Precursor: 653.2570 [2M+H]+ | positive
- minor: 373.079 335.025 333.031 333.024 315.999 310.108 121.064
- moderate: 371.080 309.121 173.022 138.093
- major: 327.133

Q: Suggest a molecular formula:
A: C16H17F3N2O2
Q: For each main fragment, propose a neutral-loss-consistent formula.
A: 309.121 C16H16F3N2O+
Q: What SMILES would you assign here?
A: O=C1CCC(NC(=O)c2cccc(C(F)F)c2F)C2(CCC2)N1
Q: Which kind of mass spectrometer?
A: Bruker timsTOF Pro 2
Q: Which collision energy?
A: stepped 20/40/60 eV
Q: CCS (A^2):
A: 235.6
